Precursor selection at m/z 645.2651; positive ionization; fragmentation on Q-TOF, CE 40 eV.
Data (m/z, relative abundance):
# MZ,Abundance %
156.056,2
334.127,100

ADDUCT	[2M+Na]+
NEUTRAL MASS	311.1382
FORMULA	C16H17N5O2
GROUPS	pyridine; pyrazole
SMILES	Cc1cccnc1-c1noc(C2OCCC2Cn2cccn2)n1
